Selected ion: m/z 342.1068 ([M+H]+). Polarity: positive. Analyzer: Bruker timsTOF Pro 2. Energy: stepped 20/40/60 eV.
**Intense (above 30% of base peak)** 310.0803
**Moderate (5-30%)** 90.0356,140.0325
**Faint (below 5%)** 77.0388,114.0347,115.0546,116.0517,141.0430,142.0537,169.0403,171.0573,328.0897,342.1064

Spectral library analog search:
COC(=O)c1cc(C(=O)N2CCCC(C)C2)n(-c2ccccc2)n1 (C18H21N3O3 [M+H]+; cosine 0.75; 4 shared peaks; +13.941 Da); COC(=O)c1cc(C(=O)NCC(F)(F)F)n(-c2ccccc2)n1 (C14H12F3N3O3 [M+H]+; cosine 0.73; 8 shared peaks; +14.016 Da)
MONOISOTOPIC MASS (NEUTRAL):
341.0987
Formulas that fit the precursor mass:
C15H14F3N3O3 (+2.3 ppm), C13H19F3NO4P (-2.5 ppm), C13H16F5N3S (+3.0 ppm), C12H18ClF6NO (+4.1 ppm), C18H11N7O (-8.7 ppm); 80 CHNOPSFCl formulas within 10 ppm
Elemental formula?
C15H14F3N3O3
Please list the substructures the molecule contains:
ester; amide; methoxy; benzene ring; pyrazole; trifluoromethyl
Assigned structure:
COC(=O)c1cc(C(=O)N(C)CC(F)(F)F)n(-c2ccccc2)n1
Any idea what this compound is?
methyl 5-[methyl(2,2,2-trifluoroethyl)carbamoyl]-1-phenyl-1H-pyrazole-3-carboxylate
